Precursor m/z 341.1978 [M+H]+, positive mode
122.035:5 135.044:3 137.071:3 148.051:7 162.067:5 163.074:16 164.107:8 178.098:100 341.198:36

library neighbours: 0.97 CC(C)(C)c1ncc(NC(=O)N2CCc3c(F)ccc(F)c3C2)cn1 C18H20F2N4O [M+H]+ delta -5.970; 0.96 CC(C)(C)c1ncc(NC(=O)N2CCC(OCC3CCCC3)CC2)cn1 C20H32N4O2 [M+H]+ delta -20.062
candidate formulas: C13H30Cl2N6 (-1.1 ppm), C19H24N4O2 (+1.8 ppm), C15H29FO7 (+2.3 ppm), C12H29FN6S2 (+7.7 ppm); 37 CHNOPSFCl formulas within 10 ppm
formula: C19H24N4O2
precursor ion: C19H25N4O2+
rdbe: 10
groups: urea; benzene ring; morpholine; pyrimidine
smiles: CC(C)(C)c1ncc(NC(=O)N2CCOC(c3ccccc3)C2)cn1
instrument: Bruker timsTOF Pro 2
collision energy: 20/40/60 eV combined
ccs: 193.1
